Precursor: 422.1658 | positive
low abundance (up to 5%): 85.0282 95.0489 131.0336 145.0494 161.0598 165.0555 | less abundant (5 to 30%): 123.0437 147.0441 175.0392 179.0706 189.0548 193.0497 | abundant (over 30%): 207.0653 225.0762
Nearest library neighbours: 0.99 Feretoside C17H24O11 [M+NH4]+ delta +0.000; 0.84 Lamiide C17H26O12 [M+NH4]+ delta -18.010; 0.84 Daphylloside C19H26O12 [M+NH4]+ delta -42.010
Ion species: [M+NH4]+
Formulas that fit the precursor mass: C17H24O11 (+0.3 ppm), C19H19ClF2N6 (-2.0 ppm), C13H24Cl2F2N6O2 (+3.4 ppm); 81 CHNOPSFCl formulas within 5 ppm
Assigned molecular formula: C17H24O11
Note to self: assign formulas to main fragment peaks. 225.0762 C11H13O5+, 207.0653 C11H11O4+, 175.0392 C10H7O3+
State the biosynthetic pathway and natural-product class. Terpenoids > Monoterpenoids > Iridoids monoterpenoids
Structure, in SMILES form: COC(=O)C1=COC(OC2OC(CO)C(O)C(O)C2O)C2C1C=CC2(O)CO
Any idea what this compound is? Gardenoside
MS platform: Orbitrap ID-X
Collision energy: 20% (normalized)
